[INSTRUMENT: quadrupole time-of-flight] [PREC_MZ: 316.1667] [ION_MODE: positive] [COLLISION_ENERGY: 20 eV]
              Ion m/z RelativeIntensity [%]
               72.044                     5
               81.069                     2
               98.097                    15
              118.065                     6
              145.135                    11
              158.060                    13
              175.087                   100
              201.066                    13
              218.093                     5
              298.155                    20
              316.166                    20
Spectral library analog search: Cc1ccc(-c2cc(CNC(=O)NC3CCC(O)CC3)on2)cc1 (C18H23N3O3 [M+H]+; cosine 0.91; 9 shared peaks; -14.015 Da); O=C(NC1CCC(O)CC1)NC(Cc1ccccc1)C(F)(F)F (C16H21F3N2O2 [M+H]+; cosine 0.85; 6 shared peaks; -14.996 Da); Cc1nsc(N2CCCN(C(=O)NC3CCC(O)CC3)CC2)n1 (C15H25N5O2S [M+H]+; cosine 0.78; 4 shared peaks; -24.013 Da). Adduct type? [M+H]+. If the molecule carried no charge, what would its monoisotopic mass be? 315.1583. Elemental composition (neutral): C17H21N3O3. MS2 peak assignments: 298.155 C17H20N3O2+, 175.087 C10H11N2O+, 98.097 C6H12N+. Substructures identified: alcohol; urea; benzene ring. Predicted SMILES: O=C(NCc1cc(-c2ccccc2)no1)NC1CCC(O)CC1.
